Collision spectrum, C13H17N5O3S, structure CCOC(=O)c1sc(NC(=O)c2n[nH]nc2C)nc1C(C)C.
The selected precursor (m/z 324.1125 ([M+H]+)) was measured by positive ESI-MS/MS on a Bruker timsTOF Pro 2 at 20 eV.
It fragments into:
# Less abundant
215.085 [C9H15N2O2S+] / 240.081 / 250.065 / 268.076 / 296.082 [C11H14N5O3S+]
# Abundant
268.112 / 296.107 / 324.113 [C13H18N5O3S+]
Ion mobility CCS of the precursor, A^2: 176.8
